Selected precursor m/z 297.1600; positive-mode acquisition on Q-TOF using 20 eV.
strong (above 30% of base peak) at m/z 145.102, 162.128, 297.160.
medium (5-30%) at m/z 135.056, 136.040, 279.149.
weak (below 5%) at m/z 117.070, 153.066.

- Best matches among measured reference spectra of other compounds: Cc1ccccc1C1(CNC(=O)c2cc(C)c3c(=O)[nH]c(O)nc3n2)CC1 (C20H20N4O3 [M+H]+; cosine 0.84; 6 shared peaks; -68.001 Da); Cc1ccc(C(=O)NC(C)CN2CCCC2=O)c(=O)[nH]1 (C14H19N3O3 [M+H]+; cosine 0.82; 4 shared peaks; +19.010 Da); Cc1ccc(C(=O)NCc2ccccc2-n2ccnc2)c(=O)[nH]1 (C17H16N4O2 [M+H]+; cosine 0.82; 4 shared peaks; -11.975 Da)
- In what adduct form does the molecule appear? [M+H]+
- Candidate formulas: C18H20N2O2 (+0.8 ppm), C10H25ClN6S (-7.7 ppm), C16H19F3N2 (+9.1 ppm); 25 CHNOPSFCl formulas within 10 ppm
- Identify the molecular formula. C18H20N2O2
- Resolved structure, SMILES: CCC1c2ccccc2CCN1C(=O)c1c[nH]c(C)cc1=O
